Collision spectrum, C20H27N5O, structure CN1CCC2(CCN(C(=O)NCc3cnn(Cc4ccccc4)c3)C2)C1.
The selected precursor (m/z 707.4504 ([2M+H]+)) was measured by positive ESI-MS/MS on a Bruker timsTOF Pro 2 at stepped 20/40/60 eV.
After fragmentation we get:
91.0552 6
159.0926 15
167.1190 13
171.0927 51
182.1298 3
196.1453 13
354.2300 100
CCS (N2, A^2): 255.6
